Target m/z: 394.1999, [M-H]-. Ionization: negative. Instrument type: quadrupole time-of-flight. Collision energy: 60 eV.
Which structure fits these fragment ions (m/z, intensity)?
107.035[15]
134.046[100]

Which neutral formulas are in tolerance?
C20H25N7O2 (+0.5 ppm), C19H30ClN5O2 (-4.1 ppm), C17H26F5N5 (-9.3 ppm); 59 CHNOPSFCl formulas within 10 ppm
Identify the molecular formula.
C20H25N7O2
Formula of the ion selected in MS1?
C20H24N7O2-
Label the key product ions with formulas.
134.046 C5H4N5-
What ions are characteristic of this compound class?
134.046 = deprotonated adenine
Structure, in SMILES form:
N1(Cc2ccc(C)c(NC(=O)C(C)n3cnc4c(N)ncnc43)c2)CCOCC1
